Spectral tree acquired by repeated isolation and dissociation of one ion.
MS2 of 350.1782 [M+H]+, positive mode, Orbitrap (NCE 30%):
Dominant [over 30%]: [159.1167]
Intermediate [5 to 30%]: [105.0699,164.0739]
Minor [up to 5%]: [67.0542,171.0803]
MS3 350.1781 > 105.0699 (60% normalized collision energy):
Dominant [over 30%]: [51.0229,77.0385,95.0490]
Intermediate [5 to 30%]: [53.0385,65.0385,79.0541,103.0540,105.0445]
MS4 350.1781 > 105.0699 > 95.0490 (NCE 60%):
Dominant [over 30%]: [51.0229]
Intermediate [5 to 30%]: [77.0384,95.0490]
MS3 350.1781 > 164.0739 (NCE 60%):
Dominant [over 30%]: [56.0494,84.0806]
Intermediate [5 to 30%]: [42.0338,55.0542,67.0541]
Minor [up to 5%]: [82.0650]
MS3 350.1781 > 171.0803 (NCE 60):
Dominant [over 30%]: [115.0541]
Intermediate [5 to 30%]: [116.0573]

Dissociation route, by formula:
C19H28NO3S+ -(C11H19NO3S)-> C8H9+
C19H28NO3S+ -(C13H14O)-> C6H14NO2S+
C19H28NO3S+ -(C7H17NO2S)-> C12H11O+
Formula: C19H27NO3S
Smiles: Cc1cccc(C2(C(=O)N3CCCC(S(C)(=O)=O)C3)CCCC2)c1
